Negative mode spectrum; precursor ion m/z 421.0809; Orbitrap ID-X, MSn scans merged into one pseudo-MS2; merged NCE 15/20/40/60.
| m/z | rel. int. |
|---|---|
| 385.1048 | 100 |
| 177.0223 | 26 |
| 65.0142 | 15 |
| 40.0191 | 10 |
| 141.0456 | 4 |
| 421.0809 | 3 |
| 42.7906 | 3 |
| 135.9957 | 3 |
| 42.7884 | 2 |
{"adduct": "[M+Cl]-", "neutral_mass": "386.1121", "formula": "C17H18ClF3N4O", "precursor_ion": "C17H18Cl2F3N4O-", "fragments": "385.1048 C17H17ClF3N4O-; 177.0223 C9H6ClN2-; 141.0456 C9H5N2-; 65.0142 C3HN2-; 40.0191 C2H2N-", "smiles": "O=C(NCC1CCN(CC(F)(F)F)C1)c1cc(-c2ccccc2Cl)n[nH]1"}
